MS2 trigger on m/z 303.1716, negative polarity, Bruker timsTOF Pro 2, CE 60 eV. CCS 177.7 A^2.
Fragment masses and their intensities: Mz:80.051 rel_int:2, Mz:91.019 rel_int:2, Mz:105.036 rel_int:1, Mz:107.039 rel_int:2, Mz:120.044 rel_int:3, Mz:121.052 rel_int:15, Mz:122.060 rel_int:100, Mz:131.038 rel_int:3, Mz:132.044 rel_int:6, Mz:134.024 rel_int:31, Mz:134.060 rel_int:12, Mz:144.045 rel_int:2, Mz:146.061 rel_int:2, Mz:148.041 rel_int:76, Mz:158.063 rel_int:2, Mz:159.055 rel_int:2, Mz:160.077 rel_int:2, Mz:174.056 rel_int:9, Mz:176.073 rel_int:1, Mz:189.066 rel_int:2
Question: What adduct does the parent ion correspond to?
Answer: [M-H]-
Question: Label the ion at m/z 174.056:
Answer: C10H8NO2-
Question: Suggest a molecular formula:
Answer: C17H24N2O3
Question: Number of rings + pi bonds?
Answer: 7
Question: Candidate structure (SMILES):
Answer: Cc1ccc(NC(=O)C2COCCN2C2CCCC2)cc1O
